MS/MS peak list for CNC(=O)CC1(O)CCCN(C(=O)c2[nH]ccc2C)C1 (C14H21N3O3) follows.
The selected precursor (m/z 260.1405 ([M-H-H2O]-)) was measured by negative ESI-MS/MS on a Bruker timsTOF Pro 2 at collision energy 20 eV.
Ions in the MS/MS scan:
mass/charge, Intensity
72.046, 3.4
105.046, 2.9
123.056, 16.0
135.057, 2.1
203.120, 100.0
229.099, 92.6
260.141, 92.7
Ion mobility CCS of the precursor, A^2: 160.7
